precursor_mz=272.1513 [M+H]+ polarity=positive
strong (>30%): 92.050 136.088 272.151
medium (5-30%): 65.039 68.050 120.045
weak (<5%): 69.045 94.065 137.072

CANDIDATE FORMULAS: C14H17N5O (+2.6 ppm), C14H25NS2 (+4.4 ppm), C11H21N5OS (-9.8 ppm); 14 CHNOPSFCl formulas within 10 ppm
FORMULA: C14H17N5O
FRAGMENTS: 136.088 C7H10N3+; 120.045 C7H6NO+; 92.050 C6H6N+
SMILES: Cc1cncc(C(=O)NC2CCCn3nc(C)nc32)c1
INSTRUMENT: Bruker timsTOF Pro 2
COLLISION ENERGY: stepped 20/40/60 eV
CCS: 166.5
